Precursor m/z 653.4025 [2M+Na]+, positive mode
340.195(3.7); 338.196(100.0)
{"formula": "C17H25N5O", "instrument": "Bruker timsTOF Pro 2", "collision_energy": "40 eV", "ccs": "252.7"}
